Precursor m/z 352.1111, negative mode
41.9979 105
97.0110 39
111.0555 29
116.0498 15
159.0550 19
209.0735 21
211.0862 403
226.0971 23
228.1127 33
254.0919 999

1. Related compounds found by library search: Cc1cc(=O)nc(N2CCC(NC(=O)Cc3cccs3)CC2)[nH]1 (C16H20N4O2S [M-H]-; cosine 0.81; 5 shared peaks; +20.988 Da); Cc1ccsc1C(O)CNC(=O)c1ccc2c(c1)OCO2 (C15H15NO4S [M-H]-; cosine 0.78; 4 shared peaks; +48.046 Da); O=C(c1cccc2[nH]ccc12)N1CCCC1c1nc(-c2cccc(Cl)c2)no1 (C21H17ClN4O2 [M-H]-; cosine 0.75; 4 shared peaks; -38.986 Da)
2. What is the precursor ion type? [M-H]-
3. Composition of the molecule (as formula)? C19H19N3O2S
4. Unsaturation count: 12
5. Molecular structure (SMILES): O=C(Cc1ccsc1)NC1CCN(C(=O)c2ccc3cc[nH]c3c2)C1
6. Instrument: Orbitrap ID-X
7. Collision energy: NCE 45%
